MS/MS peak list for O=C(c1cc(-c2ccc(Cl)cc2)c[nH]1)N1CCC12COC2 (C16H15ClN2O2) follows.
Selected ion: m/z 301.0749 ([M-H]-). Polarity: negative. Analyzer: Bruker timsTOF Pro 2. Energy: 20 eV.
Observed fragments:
(301.075,98), (283.064,51), (273.081,3), (273.043,5), (271.064,100), (256.053,3), (255.069,5), (243.033,15), (240.058,3), (231.033,13), (228.059,3), (219.033,49), (201.022,3), (176.028,40)
Collision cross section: 175.1
